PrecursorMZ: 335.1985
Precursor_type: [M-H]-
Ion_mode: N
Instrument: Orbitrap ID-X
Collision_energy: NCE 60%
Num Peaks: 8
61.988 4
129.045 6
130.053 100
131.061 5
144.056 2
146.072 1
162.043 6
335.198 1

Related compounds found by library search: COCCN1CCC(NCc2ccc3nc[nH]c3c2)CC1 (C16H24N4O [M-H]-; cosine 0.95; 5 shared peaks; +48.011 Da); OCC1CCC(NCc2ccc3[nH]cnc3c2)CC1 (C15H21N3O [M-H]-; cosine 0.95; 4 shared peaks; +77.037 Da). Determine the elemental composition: C19H24N6. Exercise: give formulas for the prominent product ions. 131.061 C8H7N2-, 130.053 C8H6N2-, 129.045 C8H5N2-. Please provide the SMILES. CCc1cc(N2CCC(NCc3ccc4nc[nH]c4c3)CC2)ncn1.
